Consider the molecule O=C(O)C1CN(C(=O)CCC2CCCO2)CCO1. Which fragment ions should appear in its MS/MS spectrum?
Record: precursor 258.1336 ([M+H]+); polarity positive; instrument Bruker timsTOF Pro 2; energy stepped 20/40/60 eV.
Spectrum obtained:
picco 127.076: 100,
picco 258.134: 59,
picco 132.066: 24,
picco 86.061: 18,
picco 81.071: 16,
picco 85.029: 15,
picco 79.055: 12,
picco 109.066: 8,
picco 240.124: 6,
picco 130.051: 5,
picco 77.039: 2,
picco 85.066: 2
Collision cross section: 154.5
